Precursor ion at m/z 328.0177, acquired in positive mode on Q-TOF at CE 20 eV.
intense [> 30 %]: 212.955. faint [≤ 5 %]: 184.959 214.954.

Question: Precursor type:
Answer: [M+H]+
Question: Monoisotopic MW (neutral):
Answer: 327.0106
Question: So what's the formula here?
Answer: C13H14BrNO4
Question: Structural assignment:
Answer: O(C)c1ccc(Br)c(C(=O)N(CC(=O)O)C2CC2)c1
